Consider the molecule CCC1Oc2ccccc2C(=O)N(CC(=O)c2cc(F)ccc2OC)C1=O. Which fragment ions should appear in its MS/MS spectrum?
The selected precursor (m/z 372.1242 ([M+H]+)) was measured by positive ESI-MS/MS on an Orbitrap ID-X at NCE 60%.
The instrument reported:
strong (>30%): 91.0537 [C7H7+] 115.0537 [C9H7+] 121.0279 [C7H5O2+] 139.0548 [C8H8FO+]
medium (5-30%): 70.0647 [C4H8N+] 105.0693 [C8H9+] 109.0443 [C7H6F+] 110.0231 [C5H4NO2+] 111.0600 [C7H8F+] 117.0694 [C9H9+] 151.0422 166.0657 167.0500 [C9H8FO2+] 167.0861 191.0735 206.0969
